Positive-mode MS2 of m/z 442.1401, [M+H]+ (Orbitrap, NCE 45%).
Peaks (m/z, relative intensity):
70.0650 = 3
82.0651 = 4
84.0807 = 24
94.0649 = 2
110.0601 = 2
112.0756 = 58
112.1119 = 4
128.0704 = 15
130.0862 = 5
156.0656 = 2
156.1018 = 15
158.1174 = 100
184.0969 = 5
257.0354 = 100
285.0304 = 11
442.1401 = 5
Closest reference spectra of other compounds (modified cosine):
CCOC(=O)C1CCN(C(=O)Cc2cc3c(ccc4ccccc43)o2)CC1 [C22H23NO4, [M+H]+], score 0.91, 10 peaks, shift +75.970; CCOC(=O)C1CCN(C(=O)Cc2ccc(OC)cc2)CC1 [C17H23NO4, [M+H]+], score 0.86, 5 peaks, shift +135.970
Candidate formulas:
C20H22F3N3O3S (-1.3 ppm), C22H23ClF3NO3 (+2.2 ppm), C28H18F3NO (-2.8 ppm), C12H30Cl2N5O6P (+4.0 ppm), C16H24N7O4PS (-4.5 ppm); 122 CHNOPSFCl formulas within 5 ppm
Formula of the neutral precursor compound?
C20H22F3N3O3S
PRECURSOR_FORMULA:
C20H23F3N3O3S+
Do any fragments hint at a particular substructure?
84.0807 = tetrahydropyridinium (piperidine type)
IHD?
10
Candidate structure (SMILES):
CCOC(=O)C1CCN(C(=O)Cc2csc(Nc3cccc(C(F)(F)F)c3)n2)CC1
